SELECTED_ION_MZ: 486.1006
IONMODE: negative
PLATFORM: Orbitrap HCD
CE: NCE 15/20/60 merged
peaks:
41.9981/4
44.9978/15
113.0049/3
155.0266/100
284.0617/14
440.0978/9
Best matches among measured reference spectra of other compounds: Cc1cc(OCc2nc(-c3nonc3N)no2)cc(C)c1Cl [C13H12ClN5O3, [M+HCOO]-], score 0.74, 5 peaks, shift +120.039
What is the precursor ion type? [M+HCOO]-
Mass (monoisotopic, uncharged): 441.1026
Which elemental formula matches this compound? C21H20ClN5O2S
Peak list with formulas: 284.0617 C13H10N5OS-; 155.0266 C8H8ClO-; 41.9981 CNO-
Is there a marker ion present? 41.9981 = cyanate
Tentative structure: c1(Cl)cc(C)cc(C)c1OCC(=O)NCc1ccc(-c2nn3c(C)nnc3s2)cc1
